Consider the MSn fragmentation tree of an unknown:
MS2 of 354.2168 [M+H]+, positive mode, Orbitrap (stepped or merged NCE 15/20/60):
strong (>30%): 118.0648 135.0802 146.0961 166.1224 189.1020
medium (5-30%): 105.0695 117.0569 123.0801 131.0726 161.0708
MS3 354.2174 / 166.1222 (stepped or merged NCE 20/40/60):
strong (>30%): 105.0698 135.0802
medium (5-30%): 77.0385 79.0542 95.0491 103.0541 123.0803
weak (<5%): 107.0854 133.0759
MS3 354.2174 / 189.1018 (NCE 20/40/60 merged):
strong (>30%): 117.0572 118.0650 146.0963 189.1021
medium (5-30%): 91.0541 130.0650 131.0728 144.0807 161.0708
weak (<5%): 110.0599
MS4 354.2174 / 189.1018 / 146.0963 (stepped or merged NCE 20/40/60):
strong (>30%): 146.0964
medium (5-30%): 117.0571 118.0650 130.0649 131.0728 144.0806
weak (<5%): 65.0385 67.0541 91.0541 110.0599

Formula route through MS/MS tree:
C21H28N3O2+, minus C11H12N2O gives C10H16NO+
C21H28N3O2+, minus C10H15NO gives C11H13N2O+, minus CHNO gives C10H12N+
What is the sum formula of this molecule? C21H27N3O2. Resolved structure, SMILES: O(C)c1ccc(C)cc1CN(C)C(=O)NCC1(c2ccccn2)CCC1.
